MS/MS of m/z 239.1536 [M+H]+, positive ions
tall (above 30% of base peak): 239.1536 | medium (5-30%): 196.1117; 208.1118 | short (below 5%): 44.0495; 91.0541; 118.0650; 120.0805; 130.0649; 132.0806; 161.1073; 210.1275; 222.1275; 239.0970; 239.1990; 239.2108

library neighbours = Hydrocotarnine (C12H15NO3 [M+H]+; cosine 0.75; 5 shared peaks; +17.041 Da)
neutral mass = 238.1470
formula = C16H18N2
fragments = 208.1118 C15H14N+, 196.1117 C14H14N+, 91.0541 C7H7+, 44.0495 C2H6N+
smiles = c1ccc(N)c2c1C(c1ccccc1)CN(C)C2
name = Nomifensine
instrument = Orbitrap ID-X
collision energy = NCE 20
